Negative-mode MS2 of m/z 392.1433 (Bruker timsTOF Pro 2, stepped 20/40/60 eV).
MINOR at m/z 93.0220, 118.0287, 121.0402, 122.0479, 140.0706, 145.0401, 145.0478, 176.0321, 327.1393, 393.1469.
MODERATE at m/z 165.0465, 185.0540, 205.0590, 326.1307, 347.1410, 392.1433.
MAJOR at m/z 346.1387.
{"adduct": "[M+HCOO]-", "fragments": "346.1387 C15H19F3N3O3-, 326.1307 C15H18F2N3O3-, 205.0590 C8H8F3N2O-", "neutral_losses": "CH2O2 (formic acid from the adduct) to 346.1387", "formula": "C15H20F3N3O3", "smiles": "O=C(NCc1ccnc(OCC(F)(F)F)c1)NCC1CCC(O)C1"}
